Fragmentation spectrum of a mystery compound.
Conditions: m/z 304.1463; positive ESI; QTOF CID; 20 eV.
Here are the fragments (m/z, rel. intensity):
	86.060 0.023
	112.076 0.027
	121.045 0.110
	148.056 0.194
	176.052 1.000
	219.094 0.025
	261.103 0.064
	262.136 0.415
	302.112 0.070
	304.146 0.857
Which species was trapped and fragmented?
[M+H]+
Molecular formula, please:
C16H18FN3O2
Which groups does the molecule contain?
amide; tertiary amine; benzene ring; piperazine; aryl fluoride
Identify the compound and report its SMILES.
c1(-c2nc(CN3CCN(C(C)=O)CC3)co2)cccc(F)c1
Any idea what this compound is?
1-(4-{[2-(3-fluorophenyl)-1,3-oxazol-4-yl]methyl}piperazin-1-yl)ethan-1-one
